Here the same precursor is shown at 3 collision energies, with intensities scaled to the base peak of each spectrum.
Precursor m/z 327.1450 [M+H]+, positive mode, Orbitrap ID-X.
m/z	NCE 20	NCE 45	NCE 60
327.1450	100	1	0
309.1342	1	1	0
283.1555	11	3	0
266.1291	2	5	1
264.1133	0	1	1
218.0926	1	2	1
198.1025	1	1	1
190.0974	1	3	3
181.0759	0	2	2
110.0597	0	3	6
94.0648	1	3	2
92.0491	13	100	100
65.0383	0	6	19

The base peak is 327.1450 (C17H19N4O3+) when the collision energy is low and 92.0491 (C6H6N+) when it is high.
Fragments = 283.1555 C16H19N4O+; 92.0491 C6H6N+
Formula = C17H18N4O3
Smiles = O=C(NCc1ccnc(N2CCCC2=O)c1)OCc1cccnc1
